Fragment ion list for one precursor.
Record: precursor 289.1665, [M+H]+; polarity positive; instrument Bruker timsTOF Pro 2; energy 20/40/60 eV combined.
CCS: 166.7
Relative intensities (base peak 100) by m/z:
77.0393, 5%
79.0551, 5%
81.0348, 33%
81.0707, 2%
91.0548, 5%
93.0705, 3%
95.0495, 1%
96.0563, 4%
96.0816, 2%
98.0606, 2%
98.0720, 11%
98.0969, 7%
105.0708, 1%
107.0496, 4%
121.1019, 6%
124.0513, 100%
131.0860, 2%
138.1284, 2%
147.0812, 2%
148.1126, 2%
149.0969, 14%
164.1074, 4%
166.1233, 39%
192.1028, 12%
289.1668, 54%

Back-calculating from [M+H]+, 289.1665 - 1.0073 yields a neutral mass of 288.1592 Da.
Searched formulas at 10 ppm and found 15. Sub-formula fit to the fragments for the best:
C8H20N10S -0.3 ppm, 96%
C12H21FN4O3 -1.9 ppm, 94%
C15H20N4O2 +2.1 ppm, 100%
C8H17FN10O +7.4 ppm, 99%
Peak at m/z 138.1284: consistent with C9H16N+ from C15H20N4O2, impossible for C8H17FN10O.
Of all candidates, C15H20N4O2 explains the product ions best (+2.1 ppm, RDBE 8).
Main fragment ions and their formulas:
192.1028 C11H14NO2+, loss of C4H7N3
166.1233 C10H16NO+, loss of C5H5N3O
149.0969 C10H13O+, loss of C5H8N4O
124.0513 C5H6N3O+, loss of C10H15NO
121.1019 C9H13+, loss of C6H8N4O2
98.0969 C6H12N+, loss of C9H9N3O2
98.0720 C4H8N3+, loss of C11H13NO2
81.0348 C5H5O+, loss of C10H16N4O
79.0551 C6H7+, loss of C9H14N4O2
Fragmentation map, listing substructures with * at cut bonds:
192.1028 *C(=O)N1CCCCCC1c1ccco1
166.1233 *N1CCCCCC1c1ccco1
149.0969 *CCCCCC(*)c1ccco1
124.0513 *C(=O)Nc1ccnn1C
Structure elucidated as Cn1nccc1NC(=O)N1CCCCCC1c1ccco1; its formula is C15H20N4O2.
